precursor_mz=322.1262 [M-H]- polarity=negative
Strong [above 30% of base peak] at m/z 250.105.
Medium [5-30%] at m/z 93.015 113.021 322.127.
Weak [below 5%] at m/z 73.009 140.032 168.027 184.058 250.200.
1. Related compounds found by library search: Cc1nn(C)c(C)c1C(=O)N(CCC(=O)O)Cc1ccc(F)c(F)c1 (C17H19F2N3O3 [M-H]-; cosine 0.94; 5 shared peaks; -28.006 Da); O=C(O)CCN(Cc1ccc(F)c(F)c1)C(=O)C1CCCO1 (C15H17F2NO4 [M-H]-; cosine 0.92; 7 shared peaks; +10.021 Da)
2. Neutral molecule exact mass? 323.1333
3. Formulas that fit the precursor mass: C17H19F2NO3 (+0.5 ppm), C13H26NO4PS (+4.5 ppm), C9H18FN7O5 (-5.8 ppm), C15H18F5NO (+8.1 ppm); 38 CHNOPSFCl formulas within 10 ppm
4. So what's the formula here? C17H19F2NO3
5. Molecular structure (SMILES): C12CCCC1C2C(=O)N(CCC(=O)O)Cc1ccc(F)c(F)c1
6. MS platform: Bruker timsTOF Pro 2
7. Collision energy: 20/40/60 eV combined
8. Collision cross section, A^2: 180.0
